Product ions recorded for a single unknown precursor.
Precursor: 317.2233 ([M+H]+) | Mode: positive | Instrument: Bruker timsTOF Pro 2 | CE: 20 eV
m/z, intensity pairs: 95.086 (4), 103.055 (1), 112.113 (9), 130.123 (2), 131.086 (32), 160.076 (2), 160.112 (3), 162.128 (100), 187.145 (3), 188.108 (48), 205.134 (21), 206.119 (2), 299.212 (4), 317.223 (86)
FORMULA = C19H28N2O2
SMILES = CN(CC1(c2ccccc2)CC1)C(=O)NC1CCCC1CCO
NAME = 1-[2-(2-hydroxyethyl)cyclopentyl]-3-methyl-3-[(1-phenylcyclopropyl)methyl]urea
